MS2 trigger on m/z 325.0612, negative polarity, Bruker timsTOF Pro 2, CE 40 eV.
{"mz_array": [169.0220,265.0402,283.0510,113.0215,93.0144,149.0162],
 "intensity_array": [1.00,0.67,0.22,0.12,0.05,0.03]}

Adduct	[M-H]-
Neutral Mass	326.0678
Precursor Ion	C15H9F4N2O2-
Fragments	283.0510 C13H7F4N2O-, 265.0402 C13H5F4N2-, 169.0220 C7H3F2N2O-, 149.0162 C7H2FN2O-, 93.0144 C6H2F-
Neutral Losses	C2H2O (ketene) to 283.0510
Formula	C15H10F4N2O2
Rdbe	10
Groups	amide, benzene ring, aryl fluoride
Smiles	CC(=O)Nc1cc(F)c(F)cc1NC(=O)c1cc(F)cc(F)c1
